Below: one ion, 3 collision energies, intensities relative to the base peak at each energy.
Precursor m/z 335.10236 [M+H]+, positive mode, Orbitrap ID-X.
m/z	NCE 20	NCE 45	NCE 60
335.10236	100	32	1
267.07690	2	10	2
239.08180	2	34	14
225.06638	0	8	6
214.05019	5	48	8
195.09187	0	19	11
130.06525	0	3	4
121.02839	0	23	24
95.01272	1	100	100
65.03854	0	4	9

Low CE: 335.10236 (C19H15N2O4+) most intense. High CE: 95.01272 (C5H3O2+) most intense.
Determine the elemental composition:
C19H14N2O4
Candidate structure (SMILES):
CN1C(=O)c2cc(NC(=O)c3ccco3)ccc2Oc2ccccc21
